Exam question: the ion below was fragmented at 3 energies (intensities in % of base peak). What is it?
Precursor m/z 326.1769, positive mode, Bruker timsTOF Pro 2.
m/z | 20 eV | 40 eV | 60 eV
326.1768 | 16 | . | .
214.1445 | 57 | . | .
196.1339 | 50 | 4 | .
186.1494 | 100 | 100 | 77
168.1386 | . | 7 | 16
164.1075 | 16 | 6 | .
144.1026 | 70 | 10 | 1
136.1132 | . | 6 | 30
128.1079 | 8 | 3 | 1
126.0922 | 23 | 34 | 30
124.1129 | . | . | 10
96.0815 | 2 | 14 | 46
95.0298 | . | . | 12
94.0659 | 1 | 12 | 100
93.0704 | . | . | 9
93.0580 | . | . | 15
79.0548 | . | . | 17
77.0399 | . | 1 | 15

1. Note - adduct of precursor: [M+H]+
2. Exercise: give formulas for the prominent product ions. 214.1445 C11H20NO3+; 186.1494 C10H20NO2+; 168.1386 C10H18NO+; 164.1075 C10H14NO+; 144.1026 C7H14NO2+; 126.0922 C7H12NO+; 96.0815 C6H10N+; 95.0298 C6H4F+
3. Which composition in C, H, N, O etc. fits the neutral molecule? C17H24FNO4
4. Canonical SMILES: COCC1(O)CCN(C(=O)C(C)(C)Oc2ccc(F)cc2)CC1
